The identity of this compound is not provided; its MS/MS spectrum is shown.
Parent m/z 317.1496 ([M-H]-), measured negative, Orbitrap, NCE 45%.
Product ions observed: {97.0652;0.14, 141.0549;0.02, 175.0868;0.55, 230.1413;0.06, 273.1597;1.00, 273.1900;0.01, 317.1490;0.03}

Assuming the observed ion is [M-H]-, M is 317.1496 + 1.0073 = 318.1569 Da.
Got 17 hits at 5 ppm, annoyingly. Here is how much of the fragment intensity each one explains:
C17H22N2O4 -3.4 ppm, 99%
C8H24FN6O4P -3.7 ppm, 98%
C9H24ClFN6O3 -4.3 ppm, 56%
Chosen: C17H22N2O4. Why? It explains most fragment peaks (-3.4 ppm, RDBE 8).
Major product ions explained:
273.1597 C16H21N2O2-, loss of carbon dioxide (CO2)
175.0868 C10H11N2O-, loss of C7H10O3
97.0652 C6H9O-, loss of C11H12N2O3
Which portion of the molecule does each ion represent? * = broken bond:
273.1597 *CC(C)(C)CC(=O)Nc1ccc2c(c1)CCN2C(C)=O
175.0868 *Nc1ccc2c(c1)CCN2C(C)=O
Molecule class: Organoheterocyclic compounds / Indoles and derivatives
Solution: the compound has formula C17H22N2O4 and SMILES CC(=O)N1CCc2cc(NC(=O)CC(C)(C)CC(=O)O)ccc21.
